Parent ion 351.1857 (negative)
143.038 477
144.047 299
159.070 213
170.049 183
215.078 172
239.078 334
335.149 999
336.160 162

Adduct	[M-H]-
Candidate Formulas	C16H33ClN2O2S (-6.1 ppm), C13H24N10S (+6.7 ppm), C20H24N4O2 (+8.7 ppm); 38 CHNOPSFCl formulas within 10 ppm
Formula	C20H24N4O2
Rdbe	11
Smiles	Cn1cc(CC2CCN(C(=O)c3ccc4c(c3)C(C)(C)C(=O)N4)C2)cn1
Instrument	Bruker timsTOF Pro 2
Collision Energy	60 eV
Ccs	196.5
